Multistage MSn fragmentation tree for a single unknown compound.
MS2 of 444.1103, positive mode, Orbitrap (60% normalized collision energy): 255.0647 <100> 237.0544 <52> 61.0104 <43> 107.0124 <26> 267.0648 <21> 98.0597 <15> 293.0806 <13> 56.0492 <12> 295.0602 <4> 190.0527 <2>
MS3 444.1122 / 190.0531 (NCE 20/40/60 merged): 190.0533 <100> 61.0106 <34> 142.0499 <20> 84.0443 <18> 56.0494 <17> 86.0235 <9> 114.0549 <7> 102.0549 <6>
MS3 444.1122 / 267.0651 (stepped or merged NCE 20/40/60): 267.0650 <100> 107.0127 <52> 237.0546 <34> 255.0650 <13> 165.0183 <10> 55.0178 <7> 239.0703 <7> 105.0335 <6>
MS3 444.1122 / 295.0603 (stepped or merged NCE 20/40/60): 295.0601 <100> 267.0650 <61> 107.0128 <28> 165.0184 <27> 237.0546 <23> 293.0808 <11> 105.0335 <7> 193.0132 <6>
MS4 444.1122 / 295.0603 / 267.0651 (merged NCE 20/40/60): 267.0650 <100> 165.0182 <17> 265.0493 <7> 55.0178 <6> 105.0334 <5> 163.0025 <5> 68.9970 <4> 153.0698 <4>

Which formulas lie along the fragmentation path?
C22H22NO7S+, minus C15H10O4 gives C7H12NO3S+
C22H22NO7S+, minus C6H11NO3S gives C16H11O4+
C22H22NO7S+, minus C5H11NO2S gives C17H11O5+, minus CO gives C16H11O4+
adduct: [M+H]+
formula: C22H21NO7S
class: Phenylpropanoids and polyketides / Flavonoids
smiles: c1ccccc1-c1cc(=O)c2c(O)cc(OCC(=O)NC(CCSC)C(=O)O)cc2o1
